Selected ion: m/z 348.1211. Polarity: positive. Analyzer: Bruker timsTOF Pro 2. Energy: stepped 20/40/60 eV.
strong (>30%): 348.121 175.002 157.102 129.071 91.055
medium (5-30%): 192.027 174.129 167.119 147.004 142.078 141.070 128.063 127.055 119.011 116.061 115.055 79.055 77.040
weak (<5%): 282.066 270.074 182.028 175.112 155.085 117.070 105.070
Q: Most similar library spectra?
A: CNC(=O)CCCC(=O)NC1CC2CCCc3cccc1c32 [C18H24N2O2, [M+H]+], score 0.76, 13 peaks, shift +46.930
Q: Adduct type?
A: [M+H-H2O]+
Q: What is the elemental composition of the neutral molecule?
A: C19H18F3NO3
Q: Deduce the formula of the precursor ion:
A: C19H17F3NO2+
Q: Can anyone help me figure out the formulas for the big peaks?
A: 192.027 C7H5F3NO2+, 175.112 C12H15O+, 175.002 C7H2F3O2+, 157.102 C12H13+, 141.070 C11H9+, 127.055 C10H7+, 119.011 C5H2F3+, 116.061 C9H8+
Q: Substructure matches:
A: amide; phenol; alcohol; benzene ring; aryl fluoride
Q: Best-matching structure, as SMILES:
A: O=C(NCC1(O)C2C3CC4C5C3CC2C5C41)c1cc(F)c(F)c(O)c1F
Q: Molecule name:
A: 2,4,5-trifluoro-3-hydroxy-N-({8-hydroxypentacyclo[5.4.0.0^{2,6}.0^{3,10}.0^{5,9}]undecan-8-yl}methyl)benzamide
